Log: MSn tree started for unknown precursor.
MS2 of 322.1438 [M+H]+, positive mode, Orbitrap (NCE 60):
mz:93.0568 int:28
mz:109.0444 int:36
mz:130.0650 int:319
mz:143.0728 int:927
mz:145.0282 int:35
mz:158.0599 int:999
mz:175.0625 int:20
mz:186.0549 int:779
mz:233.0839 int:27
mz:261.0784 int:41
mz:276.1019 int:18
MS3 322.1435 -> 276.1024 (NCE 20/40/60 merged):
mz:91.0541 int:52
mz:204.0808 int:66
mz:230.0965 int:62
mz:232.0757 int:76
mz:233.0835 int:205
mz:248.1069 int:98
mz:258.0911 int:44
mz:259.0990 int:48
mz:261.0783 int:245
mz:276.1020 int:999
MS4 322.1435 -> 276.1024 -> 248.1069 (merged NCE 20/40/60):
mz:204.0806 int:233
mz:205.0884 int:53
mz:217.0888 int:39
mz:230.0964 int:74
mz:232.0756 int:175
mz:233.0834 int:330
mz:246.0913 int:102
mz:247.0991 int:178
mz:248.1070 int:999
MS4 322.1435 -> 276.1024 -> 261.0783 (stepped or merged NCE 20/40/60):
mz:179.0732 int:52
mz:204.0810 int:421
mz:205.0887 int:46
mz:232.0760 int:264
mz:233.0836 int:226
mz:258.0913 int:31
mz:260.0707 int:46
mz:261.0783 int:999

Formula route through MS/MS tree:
C20H20NO3+ -(C2H6O)-> C18H14NO2+ -(CO)-> C17H14NO+
C20H20NO3+ -(C2H6O)-> C18H14NO2+ -(CH3)-> C17H11NO2+
{"formula": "C20H19NO3", "smiles": "CCOC(=O)c1cc2ccccc2nc1COc1ccccc1C", "name": "ethyl 2-[(2-methylphenoxy)methyl]quinoline-3-carboxylate"}
